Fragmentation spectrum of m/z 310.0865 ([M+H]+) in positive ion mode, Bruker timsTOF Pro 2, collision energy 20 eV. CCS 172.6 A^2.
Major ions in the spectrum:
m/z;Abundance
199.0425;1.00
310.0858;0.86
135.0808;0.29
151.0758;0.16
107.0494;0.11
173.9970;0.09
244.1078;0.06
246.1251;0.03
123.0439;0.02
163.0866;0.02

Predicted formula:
C13H15N3O4S
Which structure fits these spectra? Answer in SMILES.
CCOc1ccc(S(=O)(=O)Nc2ccc(O)nn2)c(C)c1
